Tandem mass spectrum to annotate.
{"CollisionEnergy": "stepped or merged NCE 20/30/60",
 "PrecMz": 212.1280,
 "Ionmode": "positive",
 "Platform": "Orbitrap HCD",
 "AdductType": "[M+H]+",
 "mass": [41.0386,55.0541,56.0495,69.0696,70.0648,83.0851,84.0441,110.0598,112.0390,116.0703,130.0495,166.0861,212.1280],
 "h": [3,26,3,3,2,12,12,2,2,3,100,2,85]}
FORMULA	C11H17NO3
SMILES	O=C(O)C1CC(=O)N(C2CCCCC2)C1
